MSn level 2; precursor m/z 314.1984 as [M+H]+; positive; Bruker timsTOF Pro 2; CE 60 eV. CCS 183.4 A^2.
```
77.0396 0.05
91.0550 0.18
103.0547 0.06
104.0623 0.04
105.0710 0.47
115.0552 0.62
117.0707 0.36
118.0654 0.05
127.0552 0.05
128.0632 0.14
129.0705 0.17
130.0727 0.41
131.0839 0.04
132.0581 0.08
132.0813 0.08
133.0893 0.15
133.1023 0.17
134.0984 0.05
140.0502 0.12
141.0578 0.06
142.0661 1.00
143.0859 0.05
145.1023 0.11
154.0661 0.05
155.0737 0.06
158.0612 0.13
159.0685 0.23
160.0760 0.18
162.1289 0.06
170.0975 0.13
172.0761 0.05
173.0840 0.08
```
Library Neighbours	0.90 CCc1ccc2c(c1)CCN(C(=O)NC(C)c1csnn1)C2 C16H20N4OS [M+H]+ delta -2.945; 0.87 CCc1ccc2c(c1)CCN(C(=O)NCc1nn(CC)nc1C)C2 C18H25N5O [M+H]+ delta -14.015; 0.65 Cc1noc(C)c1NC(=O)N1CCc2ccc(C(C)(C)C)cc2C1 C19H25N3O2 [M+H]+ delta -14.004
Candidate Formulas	C17H23N5O (+2.8 ppm), C16H28ClN3O (-3.1 ppm), C11H25F2N5O3 (-4.5 ppm), C16H27NO5 (+7.0 ppm); 16 CHNOPSFCl formulas within 10 ppm
Formula	C17H23N5O
Precursor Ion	C17H24N5O+
Fragments	142.0661 C10H8N+; 115.0552 C9H7+; 105.0710 C8H9+
Groups	urea; benzene ring
Smiles	CCc1ccc2c(c1)CCN(C(=O)NCc1cn(CC)nn1)C2
